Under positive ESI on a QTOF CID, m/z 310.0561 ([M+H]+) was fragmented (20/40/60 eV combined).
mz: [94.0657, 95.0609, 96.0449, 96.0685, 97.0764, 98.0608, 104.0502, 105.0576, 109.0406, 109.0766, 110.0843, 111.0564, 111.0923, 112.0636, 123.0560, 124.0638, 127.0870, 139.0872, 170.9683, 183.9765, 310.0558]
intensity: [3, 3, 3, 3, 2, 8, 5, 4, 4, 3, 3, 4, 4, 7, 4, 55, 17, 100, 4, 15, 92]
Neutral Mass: 309.0477
Formula: C13H16BrN3O
Rdbe: 7
Smiles: c1(Br)ccc(NCc2c(C)nn(C)c2OC)cc1
